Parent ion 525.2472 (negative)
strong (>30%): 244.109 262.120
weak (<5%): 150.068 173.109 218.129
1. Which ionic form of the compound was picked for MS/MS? [2M-H]-
2. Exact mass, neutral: 263.1270
3. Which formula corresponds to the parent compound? C13H17N3O3
4. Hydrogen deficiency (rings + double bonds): 7
5. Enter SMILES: c1[nH]nc(C(=O)NC2CC3CC(C(=O)O)CC32)c1C
6. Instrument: Bruker timsTOF Pro 2
7. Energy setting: 40 eV
8. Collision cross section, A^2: 227.7
